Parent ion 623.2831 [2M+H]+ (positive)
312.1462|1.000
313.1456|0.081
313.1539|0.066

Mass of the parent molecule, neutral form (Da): 311.1382. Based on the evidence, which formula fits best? C16H17N5O2. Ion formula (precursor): C32H35N10O4+. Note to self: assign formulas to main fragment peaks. 312.1462 C16H18N5O2+. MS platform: Bruker timsTOF Pro 2. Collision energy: 40 eV. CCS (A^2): 223.6.
